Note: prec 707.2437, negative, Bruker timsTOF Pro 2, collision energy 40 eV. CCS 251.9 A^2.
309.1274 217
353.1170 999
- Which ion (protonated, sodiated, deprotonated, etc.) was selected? [2M-H]-
- neutral_monoisotopic_mass: 354.1249
- Elemental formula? C16H22N2O5S
- Looking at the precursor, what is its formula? C32H43N4O10S2-
- How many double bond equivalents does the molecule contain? 7
- Report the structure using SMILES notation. CC1CCCCN(C(=O)CNS(=O)(=O)c2ccc(C(=O)O)cc2)C1
